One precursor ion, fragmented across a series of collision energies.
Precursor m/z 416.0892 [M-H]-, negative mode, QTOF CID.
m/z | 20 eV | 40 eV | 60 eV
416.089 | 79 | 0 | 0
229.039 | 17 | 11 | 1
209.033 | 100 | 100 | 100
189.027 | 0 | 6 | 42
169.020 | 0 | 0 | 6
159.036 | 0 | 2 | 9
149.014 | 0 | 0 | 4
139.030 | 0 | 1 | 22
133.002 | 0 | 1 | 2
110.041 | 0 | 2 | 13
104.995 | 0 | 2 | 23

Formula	C18H11F4N7O
Smiles	O=C(Nc1ccc(-n2nccn2)nc1)c1cnn(-c2ccccc2F)c1C(F)(F)F
Name	1-(2-fluorophenyl)-N-[6-(2H-1,2,3-triazol-2-yl)pyridin-3-yl]-5-(trifluoromethyl)-1H-pyrazole-4-carboxamide
